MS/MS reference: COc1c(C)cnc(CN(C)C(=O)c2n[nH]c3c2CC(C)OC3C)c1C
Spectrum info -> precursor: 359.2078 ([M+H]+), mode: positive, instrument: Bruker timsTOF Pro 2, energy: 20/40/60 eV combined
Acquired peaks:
Dominant: 359.2084 [C19H27N4O3+]
Intermediate: 77.0398; 93.0709; 120.0816 [C8H10N+]; 135.0559 [C7H7N2O+]; 150.0921 [C9H12NO+]; 179.0822 [C9H11N2O2+]; 181.1342 [C10H17N2O+]; 284.1402 [C16H18N3O2+]; 328.1669 [C18H22N3O3+]
Minor: 91.0556 [C7H7+]
